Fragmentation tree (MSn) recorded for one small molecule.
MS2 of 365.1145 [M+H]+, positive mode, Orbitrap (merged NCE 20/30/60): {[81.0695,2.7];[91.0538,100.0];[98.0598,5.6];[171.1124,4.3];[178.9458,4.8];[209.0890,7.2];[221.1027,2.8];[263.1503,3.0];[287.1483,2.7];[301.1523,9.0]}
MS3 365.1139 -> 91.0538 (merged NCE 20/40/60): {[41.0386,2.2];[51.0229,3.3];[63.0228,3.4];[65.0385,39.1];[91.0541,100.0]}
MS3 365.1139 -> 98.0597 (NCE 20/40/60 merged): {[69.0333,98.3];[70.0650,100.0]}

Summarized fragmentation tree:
C15H20F3N2O3S+ -(C8H13F3N2O3S)-> C7H7+
C15H20F3N2O3S+ -(C10H12F3NO2S)-> C5H8NO+
{"formula": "C15H19F3N2O3S", "smiles": "FC(F)(F)CCC(=O)N1CCN(S(=O)(=O)Cc2ccccc2)CC1"}
